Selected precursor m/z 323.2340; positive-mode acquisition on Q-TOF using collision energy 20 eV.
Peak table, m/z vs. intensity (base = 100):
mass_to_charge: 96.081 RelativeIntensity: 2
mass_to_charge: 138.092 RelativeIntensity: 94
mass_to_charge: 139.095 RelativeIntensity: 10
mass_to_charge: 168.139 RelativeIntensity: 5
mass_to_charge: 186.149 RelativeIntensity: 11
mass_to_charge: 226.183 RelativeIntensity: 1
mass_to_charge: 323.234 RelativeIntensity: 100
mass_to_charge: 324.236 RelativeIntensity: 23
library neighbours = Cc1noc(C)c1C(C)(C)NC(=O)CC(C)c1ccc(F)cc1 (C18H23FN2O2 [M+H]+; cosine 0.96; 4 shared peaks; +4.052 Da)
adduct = [M+H]+
candidate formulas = C18H30N2O3 (+3.4 ppm), C15H34N2O3S (-7.1 ppm), C11H27FN8O2 (+8.1 ppm); 15 CHNOPSFCl formulas within 10 ppm
formula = C18H30N2O3
precursor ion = C18H31N2O3+
smiles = Cc1noc(C)c1C(C)(C)NC(=O)C(O)C1CCCCCCC1
